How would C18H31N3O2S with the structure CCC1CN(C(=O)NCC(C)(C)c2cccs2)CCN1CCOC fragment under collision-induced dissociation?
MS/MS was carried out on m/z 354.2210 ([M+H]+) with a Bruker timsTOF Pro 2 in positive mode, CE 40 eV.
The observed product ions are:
70.0657:70[C4H8N+] 97.0112:31 98.0969:106[C6H12N+] 99.0921:40[C5H11N2+] 100.1126:38[C6H14N+] 102.0918:459[C5H12NO+] 112.0997:32[C6H12N2+] 113.0707:41[C5H9N2O+] 130.1231:44[C7H16NO+] 139.0578:41[C8H11S+] 141.1026:91[C7H13N2O+] 141.1391:156[C8H17N2+] 157.0979:41[C7H13N2O2+] 167.1181:57[C9H15N2O+] 173.1651:999[C9H21N2O+] 199.1446:47[C10H19N2O2+]
